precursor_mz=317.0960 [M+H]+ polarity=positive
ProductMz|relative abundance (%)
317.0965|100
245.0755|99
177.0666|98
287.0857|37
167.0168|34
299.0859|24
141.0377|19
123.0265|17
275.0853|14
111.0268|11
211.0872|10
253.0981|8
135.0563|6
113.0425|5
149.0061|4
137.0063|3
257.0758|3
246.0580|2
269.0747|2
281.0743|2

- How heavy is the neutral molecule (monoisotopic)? 316.0882
- Which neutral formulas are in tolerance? C12H19ClF2O5 (-0.6 ppm), C16H16N2O3S (+1.8 ppm), C16H16F4S (-6.8 ppm); 64 CHNOPSFCl formulas within 10 ppm
- Which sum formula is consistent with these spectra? C16H16N2O3S
- Note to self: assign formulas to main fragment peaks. 299.0859 C16H15N2O2S+; 287.0857 C15H15N2O2S+; 275.0853 C14H15N2O2S+; 245.0755 C13H13N2OS+; 177.0666 C9H9N2O2+; 167.0168 C8H7O2S+; 141.0377 C7H9OS+; 123.0265 C7H7S+
- What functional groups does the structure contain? amide; benzene ring; thiophene
- Inferred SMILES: CC(=O)Nc1cccc(NC(=O)c2cc3c(s2)CCOC3)c1
- Which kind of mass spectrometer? Bruker timsTOF Pro 2
- Which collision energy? 20 eV
- CCS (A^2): 176.3
